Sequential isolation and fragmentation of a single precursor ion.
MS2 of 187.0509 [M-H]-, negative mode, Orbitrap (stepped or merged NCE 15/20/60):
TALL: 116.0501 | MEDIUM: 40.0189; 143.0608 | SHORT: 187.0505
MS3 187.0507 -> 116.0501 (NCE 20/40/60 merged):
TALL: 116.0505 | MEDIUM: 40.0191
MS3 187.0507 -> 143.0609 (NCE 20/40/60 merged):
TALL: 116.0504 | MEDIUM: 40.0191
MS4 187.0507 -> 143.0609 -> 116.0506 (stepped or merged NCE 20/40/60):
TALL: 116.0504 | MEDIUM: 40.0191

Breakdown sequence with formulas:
C10H7N2O2- -(CO2)-> C9H7N2- -(CHN)-> C8H6N-
- Best-fit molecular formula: C10H8N2O2
- Annotated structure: O=C(O)c1ccccc1-n1cccn1
- What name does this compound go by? 2-(1H-pyrazol-1-yl)benzoic acid
